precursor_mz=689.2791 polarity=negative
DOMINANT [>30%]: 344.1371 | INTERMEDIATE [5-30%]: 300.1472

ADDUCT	[2M-H]-
FORMULA	C16H19N5O4
SMILES	COCc1nc(C2CCCCN2C(=O)c2ccc(C(=O)O)cn2)n[nH]1
INSTRUMENT	Bruker timsTOF Pro 2
COLLISION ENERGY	20 eV
CCS	271.8
